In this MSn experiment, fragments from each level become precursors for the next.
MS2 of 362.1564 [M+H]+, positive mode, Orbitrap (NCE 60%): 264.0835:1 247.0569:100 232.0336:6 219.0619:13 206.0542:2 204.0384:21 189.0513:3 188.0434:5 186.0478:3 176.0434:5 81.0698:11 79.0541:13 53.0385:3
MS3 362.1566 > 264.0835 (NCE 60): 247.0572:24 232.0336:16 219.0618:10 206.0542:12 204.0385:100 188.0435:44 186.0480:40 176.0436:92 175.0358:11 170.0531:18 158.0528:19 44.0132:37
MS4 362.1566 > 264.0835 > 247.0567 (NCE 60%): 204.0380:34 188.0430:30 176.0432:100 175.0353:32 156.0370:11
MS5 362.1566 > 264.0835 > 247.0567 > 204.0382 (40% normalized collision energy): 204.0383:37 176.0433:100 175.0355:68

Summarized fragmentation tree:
C20H22F2NO3+ -(C6H10O)-> C14H12F2NO2+ -(H3N)-> C14H9F2O2+ -(C2H3O)-> C12H6F2O+
What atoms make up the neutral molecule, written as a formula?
C20H21F2NO3
What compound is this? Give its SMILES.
COc1ccc(-c2ccc(C(=O)NCCC3(O)CCC3)c(F)c2)c(F)c1
